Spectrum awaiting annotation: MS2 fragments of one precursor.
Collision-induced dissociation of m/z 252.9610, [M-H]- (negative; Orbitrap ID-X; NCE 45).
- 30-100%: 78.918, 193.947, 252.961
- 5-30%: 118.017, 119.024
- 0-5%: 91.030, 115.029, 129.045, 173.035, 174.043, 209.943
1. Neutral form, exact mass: 253.9691
2. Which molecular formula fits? C9H7BrN2O2
3. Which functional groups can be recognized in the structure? ester, methoxy, benzene ring, pyrazole, aryl bromide
4. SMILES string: COC(=O)c1cc(Br)c2cn[nH]c2c1
